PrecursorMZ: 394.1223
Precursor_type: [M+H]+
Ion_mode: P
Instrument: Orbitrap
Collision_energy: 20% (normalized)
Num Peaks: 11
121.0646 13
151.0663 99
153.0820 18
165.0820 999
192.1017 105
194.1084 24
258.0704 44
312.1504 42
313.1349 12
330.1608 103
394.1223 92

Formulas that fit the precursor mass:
C13H15N9O6 (+1.3 ppm), C16H22F3N3OS2 (-1.6 ppm), C18H20FN3O4S (-2.1 ppm), C11H20N7O7P (-2.9 ppm), C11H25FN3O7PS (+3.9 ppm); 71 CHNOPSFCl formulas within 5 ppm
Deduce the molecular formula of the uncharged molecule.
C18H20FN3O4S
Output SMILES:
Cc1cccc(OCC(=O)NCCN2c3cc(F)ccc3N(C)S2(=O)=O)c1
